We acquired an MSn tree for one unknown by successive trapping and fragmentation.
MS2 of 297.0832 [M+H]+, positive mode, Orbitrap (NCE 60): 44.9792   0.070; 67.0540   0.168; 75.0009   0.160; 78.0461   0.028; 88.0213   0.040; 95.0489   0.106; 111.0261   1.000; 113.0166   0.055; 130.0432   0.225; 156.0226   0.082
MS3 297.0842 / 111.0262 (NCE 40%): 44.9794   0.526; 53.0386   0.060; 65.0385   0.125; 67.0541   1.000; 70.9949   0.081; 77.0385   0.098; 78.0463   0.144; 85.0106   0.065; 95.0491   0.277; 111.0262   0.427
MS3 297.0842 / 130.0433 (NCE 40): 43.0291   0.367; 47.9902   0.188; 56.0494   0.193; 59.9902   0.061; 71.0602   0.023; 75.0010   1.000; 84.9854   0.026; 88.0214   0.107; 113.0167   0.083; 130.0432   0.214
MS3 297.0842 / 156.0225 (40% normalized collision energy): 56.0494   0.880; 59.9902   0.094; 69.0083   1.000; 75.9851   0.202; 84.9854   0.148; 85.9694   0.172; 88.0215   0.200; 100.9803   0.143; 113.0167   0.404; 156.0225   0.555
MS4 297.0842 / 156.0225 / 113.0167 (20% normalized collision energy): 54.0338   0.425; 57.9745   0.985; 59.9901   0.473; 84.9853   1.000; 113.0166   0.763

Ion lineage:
C12H17N4OS2+, minus C6H10N4OS gives C6H7S+
C12H17N4OS2+, minus C8H9NOS gives C4H8N3S+
C12H17N4OS2+, minus C7H11NS gives C5H6N3OS+, minus CHNO gives C4H5N2S+
Which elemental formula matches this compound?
C12H16N4OS2
Structure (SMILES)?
CCc1nnc(NC(=O)N(C)C(C)c2cccs2)s1
